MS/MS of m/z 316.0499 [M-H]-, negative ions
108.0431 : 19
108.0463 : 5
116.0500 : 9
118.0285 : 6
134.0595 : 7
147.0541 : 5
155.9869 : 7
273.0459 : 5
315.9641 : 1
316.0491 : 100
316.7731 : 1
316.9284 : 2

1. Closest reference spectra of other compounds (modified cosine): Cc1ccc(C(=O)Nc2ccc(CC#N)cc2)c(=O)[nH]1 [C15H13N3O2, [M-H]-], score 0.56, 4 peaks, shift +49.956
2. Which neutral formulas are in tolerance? C16H7F4N3 (-1.4 ppm), C15H12ClN3O3 (+1.4 ppm), C7H17Cl2N7OS (-6.5 ppm), C11H18Cl2FNO4 (-7.9 ppm), C11H16N3O4PS (-8.6 ppm); 69 CHNOPSFCl formulas within 10 ppm
3. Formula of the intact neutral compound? C15H12ClN3O3
4. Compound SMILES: NC(=O)C1CN(C(=O)c2cc(Cl)ccn2)c2ccccc2O1
5. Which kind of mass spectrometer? Bruker timsTOF Pro 2
6. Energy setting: 20/40/60 eV combined
7. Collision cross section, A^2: 169.6
